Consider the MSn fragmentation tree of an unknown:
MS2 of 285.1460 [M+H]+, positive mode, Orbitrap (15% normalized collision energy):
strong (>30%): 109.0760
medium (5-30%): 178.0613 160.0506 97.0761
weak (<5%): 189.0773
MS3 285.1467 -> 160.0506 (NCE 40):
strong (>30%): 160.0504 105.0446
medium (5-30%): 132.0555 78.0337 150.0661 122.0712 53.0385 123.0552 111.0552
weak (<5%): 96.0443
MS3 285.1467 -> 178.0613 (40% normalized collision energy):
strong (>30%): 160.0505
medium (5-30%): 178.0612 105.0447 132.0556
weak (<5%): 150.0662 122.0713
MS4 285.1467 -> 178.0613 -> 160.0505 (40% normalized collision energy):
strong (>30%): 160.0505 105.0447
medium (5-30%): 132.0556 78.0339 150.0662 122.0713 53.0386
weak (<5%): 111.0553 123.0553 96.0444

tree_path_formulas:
C14H17N6O+ -(C6H11N3)-> C8H6N3O+
Molecular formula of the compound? C14H16N6O
Structure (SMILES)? Cc1ccn2ncc(C(=O)NCc3cnn(C)c3C)c2n1
